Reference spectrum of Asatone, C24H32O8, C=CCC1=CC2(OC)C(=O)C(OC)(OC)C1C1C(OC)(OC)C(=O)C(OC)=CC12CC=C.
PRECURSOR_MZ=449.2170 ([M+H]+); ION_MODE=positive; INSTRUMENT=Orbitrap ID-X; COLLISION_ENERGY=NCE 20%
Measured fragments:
(69.033, 30) <C4H5O+>; (161.061, 22) <C10H9O2+>; (193.087, 72) <C11H13O3+>; (223.098, 34) <C12H15O4+>; (285.114, 100) <C17H17O4+>; (293.119, 53) <C19H17O3+>; (301.109, 41) <C17H17O5+>; (302.117, 42) <C17H18O5+>; (311.093, 55); (311.130, 30) <C19H19O4+>; (312.101, 25) <C18H16O5+>; (317.140, 37) <C18H21O5+>; (321.114, 61) <C20H17O4+>; (325.145, 55) <C20H21O4+>; (344.128, 46) <C19H20O6+>; (353.140, 83) <C21H21O5+>; (357.172, 23) <C21H25O5+>; (367.156, 59) <C22H23O5+>; (385.167, 52) <C22H25O6+>; (399.183, 27) <C23H27O6+>
